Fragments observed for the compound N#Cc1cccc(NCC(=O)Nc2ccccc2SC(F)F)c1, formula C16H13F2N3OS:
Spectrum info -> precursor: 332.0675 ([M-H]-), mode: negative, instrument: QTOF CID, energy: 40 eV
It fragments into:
117.0453 2
124.0218 100
134.0069 28
